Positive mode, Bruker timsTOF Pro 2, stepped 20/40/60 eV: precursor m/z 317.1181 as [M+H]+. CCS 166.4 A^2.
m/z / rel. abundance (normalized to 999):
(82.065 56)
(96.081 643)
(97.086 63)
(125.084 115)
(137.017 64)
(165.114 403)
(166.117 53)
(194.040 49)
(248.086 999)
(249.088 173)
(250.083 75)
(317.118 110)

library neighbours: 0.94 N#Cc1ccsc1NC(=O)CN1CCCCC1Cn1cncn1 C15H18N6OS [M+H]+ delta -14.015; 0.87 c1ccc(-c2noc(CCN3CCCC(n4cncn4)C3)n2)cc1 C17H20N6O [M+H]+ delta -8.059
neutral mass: 316.1106
candidate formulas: C8H15F3N6O4 (+0.4 ppm), C14H16N6OS (+0.6 ppm), C11H22F2N2O2S2 (+5.5 ppm); 57 CHNOPSFCl formulas within 10 ppm
formula: C14H16N6OS
fragments: 248.086 C12H14N3OS+, 165.114 C8H13N4+, 96.081 C6H10N+
rdbe: 10
groups: amide; tertiary amine; nitrile; pyrrolidine; thiophene
smiles: N#Cc1ccsc1NC(=O)CN1CCCC1Cn1cncn1
